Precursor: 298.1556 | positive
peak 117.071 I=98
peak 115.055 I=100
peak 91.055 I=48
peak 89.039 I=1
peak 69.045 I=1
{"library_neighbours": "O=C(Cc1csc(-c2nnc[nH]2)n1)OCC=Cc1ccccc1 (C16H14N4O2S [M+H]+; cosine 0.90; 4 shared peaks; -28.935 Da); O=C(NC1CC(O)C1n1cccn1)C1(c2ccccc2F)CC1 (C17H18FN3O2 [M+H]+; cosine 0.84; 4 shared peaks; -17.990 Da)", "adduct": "[M+H]+", "candidate_formulas": "C17H19N3O2 (+2.0 ppm), C12H20ClN7 (+4.9 ppm), C12H19F4N3O (+6.4 ppm), C10H16FN9O (+7.2 ppm), C11H24ClN3O4 (+9.4 ppm); 22 CHNOPSFCl formulas within 10 ppm", "formula": "C17H19N3O2", "fragments": "117.071 C9H9+; 115.055 C9H7+; 91.055 C7H7+", "rdbe": "10", "smiles": "O=C(NC1CC(O)C1n1cccn1)C1Cc2ccccc2C1", "name": "N-[(1S,2R,3R)-3-hydroxy-2-(1H-pyrazol-1-yl)cyclobutyl]-2,3-dihydro-1H-indene-2-carboxamide", "instrument": "Bruker timsTOF Pro 2", "collision_energy": "60 eV", "ccs": "166.3"}
